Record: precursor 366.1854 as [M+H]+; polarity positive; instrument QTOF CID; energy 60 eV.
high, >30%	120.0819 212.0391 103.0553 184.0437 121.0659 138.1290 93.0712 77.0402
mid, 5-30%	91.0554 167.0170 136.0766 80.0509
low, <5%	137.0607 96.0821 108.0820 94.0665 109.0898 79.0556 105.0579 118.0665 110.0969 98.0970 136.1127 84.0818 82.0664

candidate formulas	C15H28FN3O4S (-0.9 ppm), C18H27N3O3S (+2.2 ppm), C16H29FNO5P (+3.8 ppm), C18H30ClF2NS (+7.0 ppm), C14H23N9OS (+9.6 ppm); 51 CHNOPSFCl formulas within 10 ppm
formula	C18H27N3O3S
precursor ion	C18H28N3O3S+
smiles	Cc1cc(S(N)(=O)=O)cc(C(=O)NCC2CCN(C3CC3)CC2)c1C
name	N-[(1-cyclopropylpiperidin-4-yl)methyl]-2,3-dimethyl-5-sulfamoylbenzamide
